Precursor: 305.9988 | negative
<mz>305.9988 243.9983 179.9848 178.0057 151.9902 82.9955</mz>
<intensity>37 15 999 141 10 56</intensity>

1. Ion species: [M-H]-
2. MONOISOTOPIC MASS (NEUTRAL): 307.0070
3. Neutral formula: C14H10ClNO3S
4. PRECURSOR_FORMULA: C14H9ClNO3S-
5. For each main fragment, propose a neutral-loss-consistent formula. 178.0057 C9H5ClNO-, 82.9955 C4H3S-
6. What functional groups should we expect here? lactam; ketone; alcohol; benzene ring; thiophene; aryl chloride
7. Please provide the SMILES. N1C(=O)C(O)(CC(=O)c2cccs2)c2cc(Cl)ccc21
8. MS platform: Orbitrap ID-X
9. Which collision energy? NCE 15
